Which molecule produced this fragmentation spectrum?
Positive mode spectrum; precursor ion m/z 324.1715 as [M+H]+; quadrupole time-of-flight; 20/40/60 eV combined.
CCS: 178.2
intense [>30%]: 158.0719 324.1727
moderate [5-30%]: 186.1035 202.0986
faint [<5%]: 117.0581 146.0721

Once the [M+H]+ adduct is accounted for, M = 324.1715 - 1.0073 = 323.1642 Da.
formula_candidates=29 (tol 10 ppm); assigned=C19H21N3O2; error=+2.6 ppm; rdbe=11
Explaining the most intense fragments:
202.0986 C11H12N3O+, loss of C8H10O
186.1035 C11H12N3+, loss of C8H10O2
158.0719 C9H8N3+, loss of C10H14O2
Substructure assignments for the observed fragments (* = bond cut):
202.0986 *CC(O)Cn1nccc1-c1ccncc1
186.1035 *CC(*)Cn1nccc1-c1ccncc1
158.0719 *Cn1nccc1-c1ccncc1
Formula C19H21N3O2 - structure Cc1cc(C)cc(OCC(O)Cn2nccc2-c2ccncc2)c1.
